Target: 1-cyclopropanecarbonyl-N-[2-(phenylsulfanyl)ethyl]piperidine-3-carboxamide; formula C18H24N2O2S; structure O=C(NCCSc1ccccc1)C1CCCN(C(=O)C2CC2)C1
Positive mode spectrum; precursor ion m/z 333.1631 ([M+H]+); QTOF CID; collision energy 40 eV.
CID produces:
MZ = [84.0811, 109.0113, 110.0604, 112.0763, 135.0268, 137.0426, 138.0922, 152.1080, 180.1035, 236.1112, 265.1382];
h = [92, 24, 5, 100, 14, 68, 4, 33, 5, 4, 26];
Collision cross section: 178.8
